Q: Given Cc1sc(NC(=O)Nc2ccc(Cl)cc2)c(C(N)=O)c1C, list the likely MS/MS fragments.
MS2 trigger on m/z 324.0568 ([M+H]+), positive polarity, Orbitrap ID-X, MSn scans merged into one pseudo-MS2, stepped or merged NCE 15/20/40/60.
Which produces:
58.9949: 3 / 65.0385: 11 / 80.0493: 2 / 82.0650: 3 / 92.0493: 12 / 93.0571: 11 / 97.0105: 4 / 99.0261: 18 / 109.0105: 2 / 126.0370: 40 / 152.0162: 2 / 154.0319: 100 / 171.0586: 3 / 180.0113: 22 / 197.0378: 10 / 289.0198: 5 / 307.0302: 83
